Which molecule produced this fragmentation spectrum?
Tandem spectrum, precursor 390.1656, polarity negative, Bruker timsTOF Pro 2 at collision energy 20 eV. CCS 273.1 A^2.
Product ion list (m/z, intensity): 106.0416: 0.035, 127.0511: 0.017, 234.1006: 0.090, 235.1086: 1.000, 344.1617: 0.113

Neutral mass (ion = [M+HCOO]-): 390.1656 - 44.9982 = 345.1674 Da.
47 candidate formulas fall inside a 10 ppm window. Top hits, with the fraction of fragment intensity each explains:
C11H20FN9O3 +0.2 ppm, 100%
C14H19N9O2 +3.6 ppm, 100%
C18H23N3O4 -4.2 ppm, 100%
C19H19N7 -8.1 ppm, 100%
The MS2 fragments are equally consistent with C18H23N3O4 and with C19H19N7; C18H23N3O4 is the formula (-4.2 ppm, RDBE 9).
Assigned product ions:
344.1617 C18H22N3O4-, loss of formic acid from the adduct (CH2O2)
235.1086 C12H15N2O3-, loss of C7H9NO3
Cleavage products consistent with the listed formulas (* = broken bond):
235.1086 *Oc1ccc(CC(=O)NCC(=O)NCC)cc1
The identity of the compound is c1cc(CC(=O)NCC(=O)NCC)ccc1OCc1c(C)noc1C, formula C18H23N3O4.
